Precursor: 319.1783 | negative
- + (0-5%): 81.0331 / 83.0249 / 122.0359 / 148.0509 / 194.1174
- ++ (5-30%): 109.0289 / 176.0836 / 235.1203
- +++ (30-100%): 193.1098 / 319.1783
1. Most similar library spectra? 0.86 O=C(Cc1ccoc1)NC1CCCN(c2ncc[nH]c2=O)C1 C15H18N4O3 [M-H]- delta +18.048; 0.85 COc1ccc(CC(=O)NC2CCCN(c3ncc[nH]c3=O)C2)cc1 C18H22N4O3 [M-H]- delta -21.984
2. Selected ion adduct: [M-H]-
3. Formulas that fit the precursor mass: C16H24N4O3 (+2.3 ppm), C11H25ClN8O (+5.0 ppm), C9H21FN10O2 (+7.1 ppm), C11H22F2N8O (-9.0 ppm); 19 CHNOPSFCl formulas within 10 ppm
4. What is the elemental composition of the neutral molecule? C16H24N4O3
5. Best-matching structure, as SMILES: O=C(CC1(O)CCCC1)NC1CCCN(c2ncc[nH]c2=O)C1
6. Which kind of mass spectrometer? Bruker timsTOF Pro 2
7. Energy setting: 20/40/60 eV combined
8. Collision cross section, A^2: 177.3
